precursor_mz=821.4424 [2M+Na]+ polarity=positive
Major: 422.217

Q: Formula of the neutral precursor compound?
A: C21H29N5O3
Q: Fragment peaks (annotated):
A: 422.217 C21H29N5NaO3+
Q: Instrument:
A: Bruker timsTOF Pro 2
Q: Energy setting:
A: 60 eV
Q: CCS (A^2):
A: 275.4
